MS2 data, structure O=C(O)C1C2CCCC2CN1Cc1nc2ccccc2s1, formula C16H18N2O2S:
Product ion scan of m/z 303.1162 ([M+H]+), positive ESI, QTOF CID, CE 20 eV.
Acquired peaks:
122.0842,2.7  140.1075,5.4  148.0224,3.2  151.1107,5.9  168.1026,99.6  257.1112,58.7  303.1165,100.0
